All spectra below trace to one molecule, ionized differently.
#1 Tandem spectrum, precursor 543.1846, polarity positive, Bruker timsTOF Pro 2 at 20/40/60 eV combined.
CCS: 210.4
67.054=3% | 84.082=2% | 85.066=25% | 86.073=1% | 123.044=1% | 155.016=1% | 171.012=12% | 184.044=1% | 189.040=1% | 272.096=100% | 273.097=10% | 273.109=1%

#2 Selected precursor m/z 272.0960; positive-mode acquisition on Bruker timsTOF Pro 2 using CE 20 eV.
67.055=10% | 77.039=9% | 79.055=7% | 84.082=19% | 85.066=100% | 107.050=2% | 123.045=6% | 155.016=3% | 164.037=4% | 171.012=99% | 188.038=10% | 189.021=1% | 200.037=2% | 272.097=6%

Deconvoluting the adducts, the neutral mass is 271.0887 from 543.1846 as [2M+H]+; 271.0887 from 272.0960 as [M+H]+.
formula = C12H17NO4S
fragments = from the [M+H]+ precursor, 188.038 C7H10NO3S+; 171.012 C7H7O3S+; 85.066 C5H9O+; 84.082 C5H10N+; 67.055 C5H7+
smiles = COc1ccccc1S(=O)(=O)NC1CCCOC1
